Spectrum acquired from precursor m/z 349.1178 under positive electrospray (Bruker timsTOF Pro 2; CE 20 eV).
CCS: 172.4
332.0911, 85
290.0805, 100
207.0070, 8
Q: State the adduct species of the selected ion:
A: [M+H]+
Q: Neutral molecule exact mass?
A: 348.1097
Q: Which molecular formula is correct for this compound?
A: C15H16F4N2O3
Q: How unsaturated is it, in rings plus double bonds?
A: 7
Q: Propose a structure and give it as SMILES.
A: NC(=O)CC1CCCCN1C(=O)c1c(F)cc(OC(F)F)cc1F
